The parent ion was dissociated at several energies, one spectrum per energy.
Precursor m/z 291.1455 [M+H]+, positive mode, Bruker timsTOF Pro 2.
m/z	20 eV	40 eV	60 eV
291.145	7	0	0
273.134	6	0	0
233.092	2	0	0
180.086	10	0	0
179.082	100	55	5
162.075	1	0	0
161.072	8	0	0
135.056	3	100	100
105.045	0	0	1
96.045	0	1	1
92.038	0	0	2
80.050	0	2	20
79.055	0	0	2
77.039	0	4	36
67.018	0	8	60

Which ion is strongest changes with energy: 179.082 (C9H11N2O2+) at the low end, 135.056 (C7H7N2O+) at the high end.
{"fragments": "179.082 C9H11N2O2+; 135.056 C7H7N2O+; 80.050 C5H6N+; 67.018 C4H3O+", "formula": "C14H18N4O3", "smiles": "Cc1cc(CNC(=O)c2n[nH]c3c2CC(C)OC3C)on1"}
